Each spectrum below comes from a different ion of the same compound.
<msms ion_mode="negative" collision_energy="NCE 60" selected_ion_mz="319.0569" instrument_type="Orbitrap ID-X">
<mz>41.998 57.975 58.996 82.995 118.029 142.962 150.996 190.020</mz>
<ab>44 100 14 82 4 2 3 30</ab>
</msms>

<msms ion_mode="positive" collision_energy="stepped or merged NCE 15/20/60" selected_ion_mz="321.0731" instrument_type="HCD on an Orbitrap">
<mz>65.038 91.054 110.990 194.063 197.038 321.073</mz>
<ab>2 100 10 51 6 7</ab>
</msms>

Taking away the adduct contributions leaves 320.0642 from 319.0569 as [M-H]-, 320.0658 from 321.0731 as [M+H]+.
1. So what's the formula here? C15H16N2O2S2
2. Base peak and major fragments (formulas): from the [M+H]+ precursor, 194.063 C10H12NOS+, 110.990 C5H3OS+, 91.054 C7H7+
3. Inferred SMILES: O=C(NC(=S)N(CCO)Cc1ccccc1)c1cccs1
